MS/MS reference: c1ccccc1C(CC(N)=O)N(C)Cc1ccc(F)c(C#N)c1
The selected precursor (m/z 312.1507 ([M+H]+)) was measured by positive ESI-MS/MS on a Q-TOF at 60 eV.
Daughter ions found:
# intermediate (5-30%)
77.039, 103.055, 108.025
# dominant (>30%)
79.055, 105.070, 106.066, 107.030, 134.040
